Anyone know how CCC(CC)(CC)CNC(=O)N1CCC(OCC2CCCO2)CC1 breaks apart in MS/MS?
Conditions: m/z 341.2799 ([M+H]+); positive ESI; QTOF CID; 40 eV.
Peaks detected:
• 82.0659 = 21
• 84.0811 = 1000
• 85.0653 = 73
• 110.0606 = 121
• 112.0762 = 44
• 186.1500 = 55
• 239.2122 = 29
